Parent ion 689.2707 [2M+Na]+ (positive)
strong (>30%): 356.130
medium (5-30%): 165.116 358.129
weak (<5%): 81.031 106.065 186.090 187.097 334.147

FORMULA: C18H23NO3S
PRECURSOR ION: C36H46N2NaO6S2+
FRAGMENTS: 356.130 C18H23NNaO3S+, 165.116 C10H15NO+, 81.031 C3H6NaO+
SMILES: CCC(O)CN(c1ccccc1)S(=O)(=O)c1cc(C)ccc1C
NAME: N-(2-hydroxybutyl)-2,5-dimethyl-N-phenylbenzene-1-sulfonamide
INSTRUMENT: Bruker timsTOF Pro 2
COLLISION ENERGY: 40 eV
CCS: 262.4
